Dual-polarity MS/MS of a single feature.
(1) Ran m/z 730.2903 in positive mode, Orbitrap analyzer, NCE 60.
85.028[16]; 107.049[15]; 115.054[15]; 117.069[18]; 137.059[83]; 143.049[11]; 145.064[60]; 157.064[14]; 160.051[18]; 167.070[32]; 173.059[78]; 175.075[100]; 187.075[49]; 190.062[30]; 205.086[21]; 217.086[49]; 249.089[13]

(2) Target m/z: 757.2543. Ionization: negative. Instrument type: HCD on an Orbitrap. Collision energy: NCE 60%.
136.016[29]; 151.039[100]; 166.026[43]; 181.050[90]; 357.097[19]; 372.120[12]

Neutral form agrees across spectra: 712.2565 from 730.2903 as [M+NH4]+, 712.2561 from 757.2543 as [M+HCOO]-.
{"formula": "C33H44O17", "fragments": "from the [M+HCOO]- precursor, 372.120 C20H20O7-, 357.097 C19H17O7-, 181.050 C9H9O4-, 151.039 C8H7O3-", "np_class": "Shikimates and Phenylpropanoids; Lignans; Furofuranoid lignans", "smiles": "COc1cc(C2OCC3C(c4cc(OC)c(OC5OC(CO)C(O)C(O)C5O)c(OC)c4)OCC23)ccc1OC1OC(CO)C(O)C(O)C1O", "name": "(+)-Medioresinol Di-O-", "reported_from": "Eleutherococcus senticosus"}
